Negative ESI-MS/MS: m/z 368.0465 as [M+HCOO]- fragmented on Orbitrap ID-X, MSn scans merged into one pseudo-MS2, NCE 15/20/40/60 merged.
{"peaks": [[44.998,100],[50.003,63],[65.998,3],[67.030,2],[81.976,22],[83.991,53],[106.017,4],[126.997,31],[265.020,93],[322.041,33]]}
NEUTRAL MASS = 323.0495
PRECURSOR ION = C15H15ClN3O4S-
FRAGMENTS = 265.020 C12H10ClN2OS-, 83.991 C3H2NS-, 50.003 C3N-
FORMULA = C14H14ClN3O2S
RDBE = 9
GROUPS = amide; benzene ring; thiazole; aryl chloride
NAME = N4-[2-(4-CHLOROPHENYL)ETHYL]-N2-METHYL-1,3-THIAZOLE-2,4-DICARBOXAMIDE
SMILES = CNC(=O)c1nc(C(=O)NCCc2ccc(Cl)cc2)cs1
